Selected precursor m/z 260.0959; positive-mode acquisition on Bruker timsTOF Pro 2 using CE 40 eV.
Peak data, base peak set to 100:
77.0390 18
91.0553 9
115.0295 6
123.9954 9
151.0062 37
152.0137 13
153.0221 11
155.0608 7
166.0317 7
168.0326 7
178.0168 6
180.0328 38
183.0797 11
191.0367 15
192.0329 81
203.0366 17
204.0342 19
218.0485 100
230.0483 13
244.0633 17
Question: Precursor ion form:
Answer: [M+H-H2O]+
Question: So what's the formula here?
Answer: C14H16ClN3O
Question: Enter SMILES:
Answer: C1CC1C1(O)CCN(c2ncc(Cl)c(C)c2C#N)C1
